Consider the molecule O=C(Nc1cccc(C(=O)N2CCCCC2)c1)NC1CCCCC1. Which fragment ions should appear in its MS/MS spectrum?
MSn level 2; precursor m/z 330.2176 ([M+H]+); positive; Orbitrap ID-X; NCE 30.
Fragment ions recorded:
strong (>30%): 100.1119 231.1130 245.1287 248.1395 330.2177
medium (5-30%): 146.0237 163.0502
weak (<5%): 83.0854 205.1336
